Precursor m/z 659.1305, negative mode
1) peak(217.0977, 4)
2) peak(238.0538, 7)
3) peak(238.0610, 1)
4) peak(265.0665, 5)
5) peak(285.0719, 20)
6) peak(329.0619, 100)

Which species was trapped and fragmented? [2M-H]-
Mass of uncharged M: 330.0686
What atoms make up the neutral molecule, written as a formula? C13H15FN2O5S
What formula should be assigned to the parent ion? C26H29F2N4O10S2-
Can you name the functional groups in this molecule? carboxylic acid, amide, sulfonamide, benzene ring, pyrrolidine, aryl fluoride
Can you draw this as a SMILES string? S(=O)(=O)(NC)c1cc(C(=O)N2CCC(C(=O)O)C2)ccc1F
Which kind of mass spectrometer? Bruker timsTOF Pro 2
Collision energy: 20/40/60 eV combined
CCS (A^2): 225.5
